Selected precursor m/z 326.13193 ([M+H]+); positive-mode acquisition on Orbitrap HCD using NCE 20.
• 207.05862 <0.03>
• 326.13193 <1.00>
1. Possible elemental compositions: C18H19N3OS (-0.7 ppm), C13H22F2NO4P (-2.5 ppm), C11H16FN9S (+4.0 ppm), C19H20NO2P (+4.6 ppm); 22 CHNOPSFCl formulas within 5 ppm
2. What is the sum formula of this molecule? C18H19N3OS
3. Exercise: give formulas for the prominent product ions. 207.05862 C10H11N2OS+
4. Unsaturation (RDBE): 11
5. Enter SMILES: COc1cccc2sc(N3CCN(c4ccccc4)CC3)nc12
6. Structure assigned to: 4-methoxy-2-(4-phenylpiperazin-1-yl)-1,3-benzothiazole
